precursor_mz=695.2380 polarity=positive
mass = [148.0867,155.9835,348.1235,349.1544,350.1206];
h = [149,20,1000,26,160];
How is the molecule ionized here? [2M+H]+
Give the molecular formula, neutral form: C16H18ClN5O2
Report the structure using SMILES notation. CCOc1ncc(C(=O)N2CCCC2c2ccc(N)nn2)cc1Cl
Instrument: Bruker timsTOF Pro 2
Which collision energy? stepped 20/40/60 eV
Collision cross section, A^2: 251.9
